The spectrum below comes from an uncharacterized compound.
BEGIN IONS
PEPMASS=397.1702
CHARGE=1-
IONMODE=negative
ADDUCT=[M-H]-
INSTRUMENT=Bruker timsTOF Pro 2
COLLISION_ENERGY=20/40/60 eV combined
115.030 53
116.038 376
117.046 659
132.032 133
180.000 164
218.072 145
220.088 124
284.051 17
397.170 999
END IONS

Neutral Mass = 398.1776
Precursor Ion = C21H25N4O2S-
Fragments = 180.000 C7H4N2O2S-, 117.046 C7H5N2-, 116.038 C7H4N2-, 115.030 C7H3N2-
Formula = C21H26N4O2S
Rdbe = 11
Groups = tertiary amine; aniline nitrogen; sulfonamide; benzene ring; pyridine
Smiles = CN(Cc1ccccc1NS(=O)(=O)c1c[nH]c2ncccc12)C1CCCCC1
Name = N-(2-{[cyclohexyl(methyl)amino]methyl}phenyl)-1H-pyrrolo[2,3-b]pyridine-3-sulfonamide
